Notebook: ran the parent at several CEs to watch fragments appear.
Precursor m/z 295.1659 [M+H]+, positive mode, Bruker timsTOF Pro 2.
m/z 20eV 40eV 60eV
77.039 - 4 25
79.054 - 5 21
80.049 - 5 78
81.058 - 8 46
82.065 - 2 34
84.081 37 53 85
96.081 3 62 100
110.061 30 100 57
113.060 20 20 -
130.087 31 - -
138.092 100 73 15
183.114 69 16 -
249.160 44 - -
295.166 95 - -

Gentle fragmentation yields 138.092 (C8H12NO+) as the main ion, while stronger fragmentation makes 96.081 (C6H10N+) the main ion.
Product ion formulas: 249.160 C14H21N2O2+; 183.114 C9H15N2O2+; 138.092 C8H12NO+; 130.087 C6H12NO2+; 113.060 C6H9O2+; 110.061 C6H8NO+; 96.081 C6H10N+; 84.081 C5H10N+
Molecular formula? C15H22N2O4
Structural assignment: Cc1noc(C)c1CC(C)C(=O)NC(C)(C(=O)O)C1CC1
